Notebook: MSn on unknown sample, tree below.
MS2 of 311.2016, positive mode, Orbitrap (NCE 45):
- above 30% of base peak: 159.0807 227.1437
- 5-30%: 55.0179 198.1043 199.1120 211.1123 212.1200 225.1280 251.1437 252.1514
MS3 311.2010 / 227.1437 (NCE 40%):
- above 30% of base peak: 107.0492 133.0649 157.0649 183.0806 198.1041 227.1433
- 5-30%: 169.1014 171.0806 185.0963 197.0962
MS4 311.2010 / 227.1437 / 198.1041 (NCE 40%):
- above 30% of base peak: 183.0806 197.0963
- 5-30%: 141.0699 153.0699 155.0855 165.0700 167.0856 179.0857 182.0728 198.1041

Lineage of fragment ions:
C21H27O2+, minus C5H8O gives C16H19O+, minus C2H5 gives C14H14O+
1. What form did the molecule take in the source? [M+H]+
2. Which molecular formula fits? C21H26O2
3. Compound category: Estrane steroids
4. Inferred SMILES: O=C1C=C2CCC3C(=C2CC1)C=CC1(C)C3CCC1(O)CC=C
5. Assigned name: Altrenogest
